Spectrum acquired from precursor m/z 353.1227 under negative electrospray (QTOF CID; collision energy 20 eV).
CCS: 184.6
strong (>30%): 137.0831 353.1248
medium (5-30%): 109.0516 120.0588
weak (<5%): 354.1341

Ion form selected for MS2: [M-H]-
Formula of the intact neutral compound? C16H17F3N4O2
Annotated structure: O=C(Cc1cccc(OCC(F)(F)F)c1)NC1(c2nnc[nH]2)CCC1
Name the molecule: N-[1-(4H-1,2,4-triazol-3-yl)cyclobutyl]-2-[3-(2,2,2-trifluoroethoxy)phenyl]acetamide
